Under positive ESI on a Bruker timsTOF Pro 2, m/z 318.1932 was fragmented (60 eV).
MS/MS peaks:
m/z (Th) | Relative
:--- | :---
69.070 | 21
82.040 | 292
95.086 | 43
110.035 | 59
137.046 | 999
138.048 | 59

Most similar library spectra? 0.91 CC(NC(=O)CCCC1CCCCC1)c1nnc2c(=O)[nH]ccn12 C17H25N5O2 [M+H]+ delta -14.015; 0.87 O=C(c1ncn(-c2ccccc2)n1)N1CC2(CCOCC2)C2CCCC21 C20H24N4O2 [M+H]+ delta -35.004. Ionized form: [M+H]+. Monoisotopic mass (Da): 317.1852. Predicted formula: C16H23N5O2. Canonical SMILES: CC(NC(=O)CC1CCCCC1C)c1nnc2c(=O)[nH]ccn12.
